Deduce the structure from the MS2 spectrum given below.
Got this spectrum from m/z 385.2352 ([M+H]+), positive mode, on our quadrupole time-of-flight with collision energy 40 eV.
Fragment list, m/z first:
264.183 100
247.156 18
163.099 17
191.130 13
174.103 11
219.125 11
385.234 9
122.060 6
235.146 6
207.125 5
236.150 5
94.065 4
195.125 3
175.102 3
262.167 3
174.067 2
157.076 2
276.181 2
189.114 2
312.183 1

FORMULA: C20H28N6O2
SMILES: Cc1nc(C(=O)N(C)C)nc(N2CCC(NCc3conc3C3CC3)C2)c1C
